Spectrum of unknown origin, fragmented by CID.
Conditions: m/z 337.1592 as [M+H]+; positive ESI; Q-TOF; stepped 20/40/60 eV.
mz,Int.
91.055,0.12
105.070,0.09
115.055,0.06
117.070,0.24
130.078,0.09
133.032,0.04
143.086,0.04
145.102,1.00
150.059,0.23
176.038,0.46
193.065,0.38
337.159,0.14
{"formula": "C17H24N2O3S", "groups": "urea; benzene ring; pyrrolidine", "smiles": "C1(S(C)(=O)=O)CCN(C(=O)NC2CCC(C)c3ccccc32)C1"}
